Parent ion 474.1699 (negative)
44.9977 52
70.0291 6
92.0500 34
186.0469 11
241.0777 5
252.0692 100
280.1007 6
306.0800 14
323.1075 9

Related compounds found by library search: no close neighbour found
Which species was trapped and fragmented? [M+HCOO]-
What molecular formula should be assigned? C23H20FN7O
Which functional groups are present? amide; benzene ring; pyridine; pyrazole; aryl fluoride
Best-matching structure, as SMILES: O=C(CCc1nnc2c3cc(-c4ccc(F)cc4)nn3ccn12)NCCc1cccnc1
Compound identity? 3-[9-(4-FLUOROPHENYL)PYRAZOLO[1,5-A][1,2,4]TRIAZOLO[3,4-C]PYRAZIN-3-YL]-N-[2-(3-PYRIDINYL)ETHYL]PROPANAMIDE
Instrument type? Orbitrap ID-X
CE: NCE 60%
